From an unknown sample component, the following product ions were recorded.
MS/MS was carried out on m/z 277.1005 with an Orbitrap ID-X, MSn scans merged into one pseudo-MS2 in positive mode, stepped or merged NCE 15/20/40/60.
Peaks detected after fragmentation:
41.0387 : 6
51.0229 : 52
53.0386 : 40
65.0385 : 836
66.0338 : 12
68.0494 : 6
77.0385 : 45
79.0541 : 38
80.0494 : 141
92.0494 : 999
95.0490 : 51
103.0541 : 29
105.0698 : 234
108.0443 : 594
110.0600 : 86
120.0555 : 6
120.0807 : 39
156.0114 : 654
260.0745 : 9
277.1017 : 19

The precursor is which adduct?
[M+H]+
Exact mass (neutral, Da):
276.0932
Characteristic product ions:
77.0385 = phenyl
Best-fit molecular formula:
C14H16N2O2S
Any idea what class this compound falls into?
Benzene and substituted derivatives / Benzenesulfonamides
Which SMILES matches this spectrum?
O=S(=O)(NCCc1ccccc1)c1ccc(N)cc1
